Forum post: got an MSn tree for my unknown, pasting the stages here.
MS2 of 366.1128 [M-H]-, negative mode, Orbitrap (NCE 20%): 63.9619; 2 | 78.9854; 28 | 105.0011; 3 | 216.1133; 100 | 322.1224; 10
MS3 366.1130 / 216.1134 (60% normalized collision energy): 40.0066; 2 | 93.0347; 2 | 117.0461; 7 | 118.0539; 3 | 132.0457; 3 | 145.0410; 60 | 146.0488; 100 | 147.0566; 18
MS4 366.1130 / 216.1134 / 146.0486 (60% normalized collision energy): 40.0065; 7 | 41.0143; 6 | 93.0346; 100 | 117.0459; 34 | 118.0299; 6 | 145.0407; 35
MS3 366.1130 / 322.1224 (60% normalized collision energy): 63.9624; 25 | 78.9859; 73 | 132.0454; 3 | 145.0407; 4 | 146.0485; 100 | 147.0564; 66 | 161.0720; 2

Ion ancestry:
C16H20N3O5S-, minus C4H6O4S gives C12H14N3O-, minus C4H8N gives C8H6N2O-
C16H20N3O5S-, minus CO2 gives C15H20N3O3S-
Question: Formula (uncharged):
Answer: C16H21N3O5S
Question: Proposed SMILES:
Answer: C1CN(CCS(=O)(=O)CC(=O)O)CCN1c1nc2cc(C)ccc2o1
